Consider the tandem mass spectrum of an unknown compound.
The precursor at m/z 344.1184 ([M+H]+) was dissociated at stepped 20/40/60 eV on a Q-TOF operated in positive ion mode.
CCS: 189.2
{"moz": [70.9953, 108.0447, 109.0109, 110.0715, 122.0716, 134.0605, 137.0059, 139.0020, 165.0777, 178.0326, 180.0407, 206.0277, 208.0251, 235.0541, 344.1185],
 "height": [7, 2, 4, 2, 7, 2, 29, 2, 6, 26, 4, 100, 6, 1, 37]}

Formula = C16H17N5O2S
Smiles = Cc1ccc(-c2nc(C)c(C(=O)NCc3nnc4n3CCC4)s2)o1
